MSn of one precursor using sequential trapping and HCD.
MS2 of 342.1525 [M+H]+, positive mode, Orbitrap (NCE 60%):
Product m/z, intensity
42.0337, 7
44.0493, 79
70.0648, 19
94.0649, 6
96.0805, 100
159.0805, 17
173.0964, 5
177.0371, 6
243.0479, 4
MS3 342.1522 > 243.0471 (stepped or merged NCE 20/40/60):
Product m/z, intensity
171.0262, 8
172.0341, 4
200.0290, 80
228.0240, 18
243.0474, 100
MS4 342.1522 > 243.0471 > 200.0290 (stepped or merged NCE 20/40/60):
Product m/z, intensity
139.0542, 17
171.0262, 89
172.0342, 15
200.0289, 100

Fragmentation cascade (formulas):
C20H24NO2S+ -(C6H13N)-> C14H11O2S+ -(C2H3O)-> C12H8OS+
Formula	C20H23NO2S
Name	methyl 11-(1-methyl-4-piperidinyl)-11H-dibenzo[b,e][1,4]oxathiepin-2-yl ether
Smiles	COc1ccc2c(c1)C(C1CCN(C)CC1)Oc1ccccc1S2
